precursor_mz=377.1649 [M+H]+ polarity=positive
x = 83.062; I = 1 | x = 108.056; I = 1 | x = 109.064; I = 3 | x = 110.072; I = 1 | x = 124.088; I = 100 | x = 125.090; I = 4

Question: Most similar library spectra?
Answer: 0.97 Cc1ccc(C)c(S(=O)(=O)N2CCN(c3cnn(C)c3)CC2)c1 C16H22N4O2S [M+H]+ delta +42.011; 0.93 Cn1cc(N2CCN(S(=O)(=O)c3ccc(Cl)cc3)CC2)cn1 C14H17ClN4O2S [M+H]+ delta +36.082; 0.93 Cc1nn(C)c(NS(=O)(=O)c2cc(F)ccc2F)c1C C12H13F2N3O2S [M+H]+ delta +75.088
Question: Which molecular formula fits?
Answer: C18H24N4O3S
Question: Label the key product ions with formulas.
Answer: 124.088 C6H10N3+
Question: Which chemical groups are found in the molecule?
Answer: sulfonamide; benzene ring; piperazine; pyrazole
Question: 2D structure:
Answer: Cn1cc(N2CCN(S(=O)(=O)c3cccc4c3OC(C)(C)C4)CC2)cn1
Question: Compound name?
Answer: 1-[(2,2-dimethyl-2,3-dihydro-1-benzofuran-7-yl)sulfonyl]-4-(1-methyl-1H-pyrazol-4-yl)piperazine
Question: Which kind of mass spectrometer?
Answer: Bruker timsTOF Pro 2
Question: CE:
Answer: 60 eV
Question: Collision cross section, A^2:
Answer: 188.9
